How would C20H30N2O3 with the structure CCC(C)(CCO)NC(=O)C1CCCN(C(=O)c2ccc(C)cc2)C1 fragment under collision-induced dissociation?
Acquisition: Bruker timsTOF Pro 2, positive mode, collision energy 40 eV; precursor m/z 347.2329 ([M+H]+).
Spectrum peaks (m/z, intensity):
# +++ (above 30% of base peak)
119.050
# ++ (5-30%)
91.055, 229.135, 230.120
# + (below 5%)
111.092, 202.123
